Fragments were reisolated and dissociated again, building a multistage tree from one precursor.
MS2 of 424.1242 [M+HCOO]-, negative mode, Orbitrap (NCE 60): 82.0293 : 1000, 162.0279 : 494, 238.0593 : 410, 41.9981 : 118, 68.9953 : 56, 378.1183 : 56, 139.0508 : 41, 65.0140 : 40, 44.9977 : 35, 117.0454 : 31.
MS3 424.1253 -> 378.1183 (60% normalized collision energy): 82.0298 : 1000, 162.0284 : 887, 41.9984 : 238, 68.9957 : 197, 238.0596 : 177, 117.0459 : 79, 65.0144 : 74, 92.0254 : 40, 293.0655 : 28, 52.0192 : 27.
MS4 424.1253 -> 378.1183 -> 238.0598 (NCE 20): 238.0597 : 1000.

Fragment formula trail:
C18H17F3N5O4- -(CH2O2)-> C17H15F3N5O2- -(C6H8N2O2)-> C11H7F3N3-
1. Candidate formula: C17H16F3N5O2
2. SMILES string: c1ccc(Nc2nccc(C(F)(F)F)n2)cc1C(=O)NCC1CNC(=O)C1
